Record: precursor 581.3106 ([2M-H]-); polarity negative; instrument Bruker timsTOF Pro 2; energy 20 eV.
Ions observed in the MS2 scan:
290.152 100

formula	C15H21N3O3
rdbe	7
